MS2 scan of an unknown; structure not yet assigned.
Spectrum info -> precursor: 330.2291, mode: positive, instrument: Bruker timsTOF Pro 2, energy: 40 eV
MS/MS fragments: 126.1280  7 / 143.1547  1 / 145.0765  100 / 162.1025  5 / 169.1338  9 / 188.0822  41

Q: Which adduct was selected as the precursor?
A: [M+H]+
Q: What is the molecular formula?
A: C18H27N5O
Q: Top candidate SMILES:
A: C1(CCNC(=O)NCc2nc3ccccc3n2C)CCN(C)CC1
Q: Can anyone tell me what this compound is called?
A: 3-[(1-methyl-1H-1,3-benzodiazol-2-yl)methyl]-1-[2-(1-methylpiperidin-4-yl)ethyl]urea
